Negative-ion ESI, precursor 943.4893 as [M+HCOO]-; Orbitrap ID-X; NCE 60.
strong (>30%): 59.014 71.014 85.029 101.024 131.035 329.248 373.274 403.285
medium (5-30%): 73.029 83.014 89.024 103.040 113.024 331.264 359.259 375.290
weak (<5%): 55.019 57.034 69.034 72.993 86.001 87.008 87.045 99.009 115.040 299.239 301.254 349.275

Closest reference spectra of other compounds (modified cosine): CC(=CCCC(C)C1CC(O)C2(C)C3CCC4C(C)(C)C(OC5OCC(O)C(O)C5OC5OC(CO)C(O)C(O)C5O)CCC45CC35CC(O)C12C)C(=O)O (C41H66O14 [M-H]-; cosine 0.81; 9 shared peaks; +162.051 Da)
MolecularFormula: C46H74O17
Which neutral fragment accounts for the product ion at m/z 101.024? C43H70O16
What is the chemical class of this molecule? Lipids and lipid-like molecules > Steroids and steroid derivatives
Enter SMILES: CC(C)=CC1CC(O)(C2CCC3(C)C2CCC2C4(C=O)CCC(OC5OCC(O)C(OC6OCC(O)C(O)C6O)C5OC5OC(C)C(O)C(O)C5O)C(C)(C)C4CCC23C)C(O)O1
Identified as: Gypenoside A
